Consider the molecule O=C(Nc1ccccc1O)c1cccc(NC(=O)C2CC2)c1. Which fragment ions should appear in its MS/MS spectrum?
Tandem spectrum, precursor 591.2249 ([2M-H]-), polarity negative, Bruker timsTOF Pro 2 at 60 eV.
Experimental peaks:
134.025/37 [C7H4NO2-]
209.073/13 [C13H9N2O-]
227.083/7 [C13H11N2O2-]
277.100/37 [C17H13N2O2-]
295.109/100 [C17H15N2O3-]
CCS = 236.2
